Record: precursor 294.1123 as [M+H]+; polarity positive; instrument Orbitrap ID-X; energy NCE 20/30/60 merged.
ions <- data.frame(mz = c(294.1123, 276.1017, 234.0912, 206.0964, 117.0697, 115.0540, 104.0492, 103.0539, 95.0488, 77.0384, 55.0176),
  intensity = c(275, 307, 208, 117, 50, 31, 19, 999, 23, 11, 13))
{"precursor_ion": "C18H16NO3+", "neutral_losses": "H2O (water) to 276.1017; C2H4O2 (acetic acid) to 234.0912", "formula": "C18H15NO3", "groups": "carboxylic acid, benzene ring", "smiles": "c1(-c2ccccc2)oc(CCC(=O)O)nc1-c1ccccc1", "name": "oxaprozin"}
